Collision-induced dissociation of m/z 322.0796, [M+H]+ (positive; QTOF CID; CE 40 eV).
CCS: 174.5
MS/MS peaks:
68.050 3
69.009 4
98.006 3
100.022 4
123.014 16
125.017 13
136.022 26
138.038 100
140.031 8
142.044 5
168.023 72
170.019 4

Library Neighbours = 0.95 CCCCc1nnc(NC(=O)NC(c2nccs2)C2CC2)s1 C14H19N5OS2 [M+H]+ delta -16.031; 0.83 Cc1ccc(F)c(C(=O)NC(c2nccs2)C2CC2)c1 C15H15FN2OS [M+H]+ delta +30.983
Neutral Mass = 321.0718
Formula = C13H15N5OS2
Precursor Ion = C13H16N5OS2+
Fragments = 168.023 C6H6N3OS+, 138.038 C7H8NS+, 136.022 C7H6NS+, 125.017 C5H5N2S+, 123.014 C6H5NS+
Smiles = O=C(Nc1nnc(C2CC2)s1)NC(c1nccs1)C1CC1
